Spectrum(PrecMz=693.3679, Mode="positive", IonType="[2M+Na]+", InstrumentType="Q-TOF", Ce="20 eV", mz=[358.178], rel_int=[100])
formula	C22H25NO2
precursor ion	C44H50N2NaO4+
